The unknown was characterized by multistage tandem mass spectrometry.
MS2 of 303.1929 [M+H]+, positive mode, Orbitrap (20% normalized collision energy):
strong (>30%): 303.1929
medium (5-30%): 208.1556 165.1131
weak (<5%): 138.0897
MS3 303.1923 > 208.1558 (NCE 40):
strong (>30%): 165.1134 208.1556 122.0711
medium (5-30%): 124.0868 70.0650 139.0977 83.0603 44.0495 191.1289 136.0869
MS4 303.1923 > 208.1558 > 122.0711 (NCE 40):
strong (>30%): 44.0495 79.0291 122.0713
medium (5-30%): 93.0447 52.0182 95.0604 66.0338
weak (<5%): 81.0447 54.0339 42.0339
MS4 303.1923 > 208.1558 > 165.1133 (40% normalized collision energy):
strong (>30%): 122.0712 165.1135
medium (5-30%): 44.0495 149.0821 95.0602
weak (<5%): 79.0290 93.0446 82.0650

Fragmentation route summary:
C15H23N6O+ -(C5H5NO)-> C10H18N5+ -(C4H10N2)-> C6H8N3+
C15H23N6O+ -(C5H5NO)-> C10H18N5+ -(C2H5N)-> C8H13N4+
FORMULA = C15H22N6O
SMILES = Cc1oncc1CN1CCN(c2ccc(N(C)C)nn2)CC1
